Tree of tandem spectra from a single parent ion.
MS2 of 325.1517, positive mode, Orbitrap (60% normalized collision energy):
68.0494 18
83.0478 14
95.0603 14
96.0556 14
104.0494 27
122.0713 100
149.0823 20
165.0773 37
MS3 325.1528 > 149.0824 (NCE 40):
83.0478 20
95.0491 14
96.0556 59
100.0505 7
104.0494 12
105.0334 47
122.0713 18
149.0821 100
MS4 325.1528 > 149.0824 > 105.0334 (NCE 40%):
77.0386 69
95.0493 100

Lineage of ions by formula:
C15H17N8O+ -(C8H8N4O)-> C7H9N4+
{"adduct": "[M+H]+", "formula": "C15H16N8O", "smiles": "c1(-c2nnn(CC(=O)NC3CCc4ncnn4C3)n2)ccccc1"}
